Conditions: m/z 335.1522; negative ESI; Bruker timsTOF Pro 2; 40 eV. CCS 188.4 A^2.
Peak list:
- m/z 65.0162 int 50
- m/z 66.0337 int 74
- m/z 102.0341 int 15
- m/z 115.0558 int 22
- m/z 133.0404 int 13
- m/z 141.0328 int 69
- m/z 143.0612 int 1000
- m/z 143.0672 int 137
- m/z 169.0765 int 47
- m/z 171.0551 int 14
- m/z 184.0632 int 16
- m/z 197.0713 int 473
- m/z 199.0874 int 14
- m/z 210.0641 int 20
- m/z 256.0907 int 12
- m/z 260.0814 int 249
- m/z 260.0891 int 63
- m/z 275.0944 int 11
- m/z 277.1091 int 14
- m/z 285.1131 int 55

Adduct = [M-H]-
Formula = C19H20N4O2
Smiles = c1(C(=O)N(CCOC)Cc2ccccn2)cc(-c2ccccc2)[nH]n1
Name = N-(2-methoxyethyl)-5-phenyl-N-[(pyridin-2-yl)methyl]-1H-pyrazole-3-carboxamide
